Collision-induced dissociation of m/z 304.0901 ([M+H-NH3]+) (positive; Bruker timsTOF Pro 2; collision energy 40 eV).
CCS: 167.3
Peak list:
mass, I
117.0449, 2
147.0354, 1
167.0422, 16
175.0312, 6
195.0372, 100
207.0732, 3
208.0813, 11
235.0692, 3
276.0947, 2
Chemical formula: C15H14F2N4O2. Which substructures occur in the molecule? amide, benzene ring, pyrrolidine, imidazole. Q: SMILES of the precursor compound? NC(=O)C12CC(CN1C(=O)c1ccc3[nH]c(C(F)F)nc3c1)C2.
